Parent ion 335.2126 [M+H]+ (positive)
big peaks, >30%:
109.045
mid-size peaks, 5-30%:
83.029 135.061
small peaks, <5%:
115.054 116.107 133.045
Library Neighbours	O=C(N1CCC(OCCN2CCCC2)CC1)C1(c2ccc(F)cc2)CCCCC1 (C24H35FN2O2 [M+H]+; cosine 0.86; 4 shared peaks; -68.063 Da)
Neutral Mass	334.2057
Formula	C19H27FN2O2
Fragments	135.061 C9H8F+; 116.107 C6H14NO+; 109.045 C7H6F+
Smiles	CN(CC1CCOC1)C(=O)NC(c1ccccc1F)C1CCCC1
Name	1-[cyclopentyl(2-fluorophenyl)methyl]-3-methyl-3-[(oxolan-3-yl)methyl]urea
Instrument	Bruker timsTOF Pro 2
Collision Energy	60 eV
Ccs	179.3
